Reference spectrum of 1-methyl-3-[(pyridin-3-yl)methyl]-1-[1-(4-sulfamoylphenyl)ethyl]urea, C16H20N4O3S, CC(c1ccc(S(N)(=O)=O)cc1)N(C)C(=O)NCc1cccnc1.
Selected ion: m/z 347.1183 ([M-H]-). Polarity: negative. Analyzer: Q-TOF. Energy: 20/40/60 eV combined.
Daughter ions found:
- 30-100%: 182.028 / 183.035 / 213.070 / 347.119
- 5-30%: 79.981 / 118.067 / 156.012
- 0-5%: 149.108 / 183.021
